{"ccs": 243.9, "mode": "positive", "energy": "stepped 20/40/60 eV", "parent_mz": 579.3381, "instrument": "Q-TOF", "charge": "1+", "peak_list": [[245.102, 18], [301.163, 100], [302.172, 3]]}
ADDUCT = [2M+Na]+
NEUTRAL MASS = 278.1743
FORMULA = C14H22N4O2
SMILES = Cc1cc(NC(=O)CNC(=O)C2CC2)n(C(C)(C)C)n1
